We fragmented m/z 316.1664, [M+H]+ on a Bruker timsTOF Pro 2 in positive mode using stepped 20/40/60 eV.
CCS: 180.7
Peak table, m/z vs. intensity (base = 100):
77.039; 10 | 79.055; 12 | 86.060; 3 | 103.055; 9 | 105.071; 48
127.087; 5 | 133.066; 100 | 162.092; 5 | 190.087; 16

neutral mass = 315.1583
precursor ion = C17H22N3O3+
fragments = 190.087 C11H12NO2+, 133.066 C9H9O+, 105.071 C8H9+
diagnostic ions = 77.039 = phenyl
formula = C17H21N3O3
rdbe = 9
groups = amide, benzene ring
smiles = Cc1cc(C)cc(C(=O)NCC(=O)N(C)c2c(C)noc2C)c1
name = N-(3,5-dimethyl-1,2-oxazol-4-yl)-2-[(3,5-dimethylphenyl)formamido]-N-methylacetamide
